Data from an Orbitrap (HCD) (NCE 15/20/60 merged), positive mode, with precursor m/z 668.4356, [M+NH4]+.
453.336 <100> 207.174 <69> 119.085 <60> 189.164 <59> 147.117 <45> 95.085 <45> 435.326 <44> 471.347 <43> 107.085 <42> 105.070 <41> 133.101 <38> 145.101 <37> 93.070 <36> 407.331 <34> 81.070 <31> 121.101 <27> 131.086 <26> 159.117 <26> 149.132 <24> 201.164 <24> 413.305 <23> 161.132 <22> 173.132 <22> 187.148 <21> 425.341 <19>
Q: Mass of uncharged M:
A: 650.4030
Q: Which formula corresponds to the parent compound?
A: C36H58O10
Q: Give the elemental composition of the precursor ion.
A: C36H62NO10+
Q: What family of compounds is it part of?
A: Prenol lipids / Terpene glycosides
Q: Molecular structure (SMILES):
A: CC1CCC2(C(=O)OC3OC(CO)C(O)C(O)C3O)CCC3(C)C(=CCC4C5(C)CCC(O)C(C)(CO)C5CCC43C)C2C1(C)O
Q: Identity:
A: Pedunculoside
